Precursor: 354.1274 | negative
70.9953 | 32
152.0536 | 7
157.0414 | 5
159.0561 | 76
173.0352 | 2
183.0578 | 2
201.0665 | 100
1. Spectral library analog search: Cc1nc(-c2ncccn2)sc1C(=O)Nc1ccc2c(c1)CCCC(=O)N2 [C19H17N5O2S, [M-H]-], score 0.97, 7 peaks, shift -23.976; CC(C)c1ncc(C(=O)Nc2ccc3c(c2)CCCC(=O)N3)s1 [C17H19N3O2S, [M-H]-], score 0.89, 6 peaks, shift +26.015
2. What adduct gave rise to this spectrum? [M-H]-
3. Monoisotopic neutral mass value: 355.1354
4. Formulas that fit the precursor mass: C19H21N3O2S (-2.2 ppm), C11H20ClF2N7O2 (+3.3 ppm), C13H27Cl2N5S (-4.9 ppm); 71 CHNOPSFCl formulas within 10 ppm
5. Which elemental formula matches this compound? C19H21N3O2S
6. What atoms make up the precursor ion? C19H20N3O2S-
7. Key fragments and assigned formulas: 201.0665 C11H9N2O2-, 159.0561 C9H7N2O-, 157.0414 C9H5N2O-, 152.0536 C8H10NS-
8. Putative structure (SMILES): N(C(=O)c1sc(CC2CC2)nc1C)c1ccc2c(c1)CCCC(=O)N2
9. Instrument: Bruker timsTOF Pro 2
10. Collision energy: 40 eV
11. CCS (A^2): 209.5
